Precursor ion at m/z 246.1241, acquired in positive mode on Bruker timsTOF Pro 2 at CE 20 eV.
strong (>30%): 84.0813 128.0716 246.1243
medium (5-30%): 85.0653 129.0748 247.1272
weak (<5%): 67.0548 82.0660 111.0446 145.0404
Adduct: [M+H]+
Formula: C13H15N3O2
Smiles: OC1CCCN(c2nc(-c3ccccc3)no2)C1
